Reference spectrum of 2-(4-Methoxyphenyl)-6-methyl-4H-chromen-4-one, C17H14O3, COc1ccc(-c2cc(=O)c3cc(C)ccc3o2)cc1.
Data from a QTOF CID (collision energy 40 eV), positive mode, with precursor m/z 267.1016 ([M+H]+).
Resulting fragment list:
107.049,0.023
133.065,0.038
135.045,0.126
155.086,0.021
156.094,0.053
159.045,0.040
224.084,1.000
252.079,0.206
267.102,0.134
Ion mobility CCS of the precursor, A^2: 157.8
